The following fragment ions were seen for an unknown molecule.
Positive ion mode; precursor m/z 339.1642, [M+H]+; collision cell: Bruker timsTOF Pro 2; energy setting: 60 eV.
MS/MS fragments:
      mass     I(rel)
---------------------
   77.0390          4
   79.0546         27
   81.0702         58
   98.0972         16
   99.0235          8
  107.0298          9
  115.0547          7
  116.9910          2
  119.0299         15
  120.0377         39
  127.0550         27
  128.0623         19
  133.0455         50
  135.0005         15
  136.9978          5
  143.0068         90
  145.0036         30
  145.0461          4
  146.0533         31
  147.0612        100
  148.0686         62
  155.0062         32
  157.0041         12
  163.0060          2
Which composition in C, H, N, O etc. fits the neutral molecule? C18H24ClFN2O. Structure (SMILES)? CC(=O)NC1CCC(NCC2(c3ccc(F)cc3Cl)CC2)CC1. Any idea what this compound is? N-[4-({[1-(2-chloro-4-fluorophenyl)cyclopropyl]methyl}amino)cyclohexyl]acetamide.
